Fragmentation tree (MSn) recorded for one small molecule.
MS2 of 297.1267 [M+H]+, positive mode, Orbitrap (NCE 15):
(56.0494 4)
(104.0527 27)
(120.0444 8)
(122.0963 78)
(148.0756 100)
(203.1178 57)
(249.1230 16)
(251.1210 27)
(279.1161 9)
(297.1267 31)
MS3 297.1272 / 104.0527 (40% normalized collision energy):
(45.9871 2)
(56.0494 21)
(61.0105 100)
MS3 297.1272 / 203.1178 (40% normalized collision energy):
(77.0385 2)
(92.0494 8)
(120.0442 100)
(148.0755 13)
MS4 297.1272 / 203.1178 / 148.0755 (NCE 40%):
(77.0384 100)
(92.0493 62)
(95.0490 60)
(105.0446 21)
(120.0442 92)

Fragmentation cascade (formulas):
C14H21N2O3S+, minus C10H11NO3 gives C4H10NS+
C14H21N2O3S+, minus C2H6O2S gives C12H15N2O+, minus C3H5N gives C9H10NO+
1. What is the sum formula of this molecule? C14H20N2O3S
2. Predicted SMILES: CCN(C(=O)NC(CCSC)C(=O)O)c1ccccc1
